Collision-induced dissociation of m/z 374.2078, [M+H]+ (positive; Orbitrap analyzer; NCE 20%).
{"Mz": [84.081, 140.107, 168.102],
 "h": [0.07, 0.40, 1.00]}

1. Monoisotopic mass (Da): 373.2002
2. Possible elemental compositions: C20H27N3O4 (+1.0 ppm), C17H28FN3O5 (-2.1 ppm), C15H28ClN7O2 (+3.3 ppm), C10H28FN9O3S (-3.9 ppm); 27 CHNOPSFCl formulas within 5 ppm
3. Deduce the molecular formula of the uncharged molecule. C20H27N3O4
4. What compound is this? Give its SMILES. CCC(=O)N1CCCCC1C(=O)NC1CC(=O)N(c2cccc(OC)c2)C1
